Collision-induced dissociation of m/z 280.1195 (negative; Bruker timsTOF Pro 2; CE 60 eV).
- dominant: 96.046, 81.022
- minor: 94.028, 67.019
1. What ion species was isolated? [M-H]-
2. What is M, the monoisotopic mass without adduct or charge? 281.1263
3. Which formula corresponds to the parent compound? C14H19NO5
4. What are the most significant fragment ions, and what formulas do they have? 96.046 C5H6NO-; 94.028 C5H4NO-; 81.022 C4H3NO-
5. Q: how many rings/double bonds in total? 6
6. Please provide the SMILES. CC1CCC(CCC(=O)NCc2ccc(C(=O)O)o2)O1
